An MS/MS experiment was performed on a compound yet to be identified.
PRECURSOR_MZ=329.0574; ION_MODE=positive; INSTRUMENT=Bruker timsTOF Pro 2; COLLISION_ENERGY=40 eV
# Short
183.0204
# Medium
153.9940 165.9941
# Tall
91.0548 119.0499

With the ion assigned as [M+H]+, the free molecule has mass 329.0574 - 1.0073 = 328.0501.
Elemental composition C14H11F3N2O2S (+2.4 ppm, RDBE 9), picked from 107 formulas within 10 ppm.
Annotated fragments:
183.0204 C5H6F3N2S+, loss of C9H6O2
165.9941 C5H3F3NS+, loss of C9H9NO2
153.9940 C4H3F3NS+, loss of C10H9NO2
91.0548 C7H7+, loss of C7H5F3N2O2S; benzyl/tropylium
Cleavage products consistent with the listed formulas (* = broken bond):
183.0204 *NCc1nc(C(F)(F)F)cs1
165.9941 *Cc1nc(C(F)(F)F)cs1
153.9940 *c1nc(C(F)(F)F)cs1
Matched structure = N-{[4-(trifluoromethyl)-1,3-thiazol-2-yl]methyl}-2,3-dihydro-1-benzofuran-3-carboxamide, C14H11F3N2O2S, c1ccc2c(c1)C(C(=O)NCc1nc(C(F)(F)F)cs1)CO2
